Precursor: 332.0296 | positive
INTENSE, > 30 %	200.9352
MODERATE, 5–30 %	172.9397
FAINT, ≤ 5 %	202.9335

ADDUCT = [M+H]+
NEUTRAL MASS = 331.0219
FORMULA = C13H15BrFNO3
PRECURSOR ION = C13H16BrFNO3+
GROUPS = amide; alcohol; methoxy; benzene ring; pyrrolidine; aryl fluoride; aryl bromide
SMILES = COC1CC(CO)N(C(=O)c2ccc(F)cc2Br)C1
INSTRUMENT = Bruker timsTOF Pro 2
COLLISION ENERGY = 40 eV
CCS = 158.9
